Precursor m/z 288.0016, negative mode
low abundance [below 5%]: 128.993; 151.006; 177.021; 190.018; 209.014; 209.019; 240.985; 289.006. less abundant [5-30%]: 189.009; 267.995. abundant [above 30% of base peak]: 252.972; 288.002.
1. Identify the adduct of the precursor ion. [M-H]-
2. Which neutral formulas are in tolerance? C10H9ClFN3O2S (+0.3 ppm), C11H13ClNO2PS (-1.5 ppm), C8H14ClFNO3PS (-5.5 ppm), C10H6ClF2N3O3 (+8.0 ppm), C11H7F3NO3P (-9.3 ppm); 49 CHNOPSFCl formulas within 10 ppm
3. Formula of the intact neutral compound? C10H9ClFN3O2S
4. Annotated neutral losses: FH (hydrogen fluoride) to 267.995
5. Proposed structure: c1(Cl)cccc(S(=O)(=O)Nc2ccn(C)n2)c1F
6. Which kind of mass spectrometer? Bruker timsTOF Pro 2
7. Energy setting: 20 eV
8. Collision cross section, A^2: 258.4
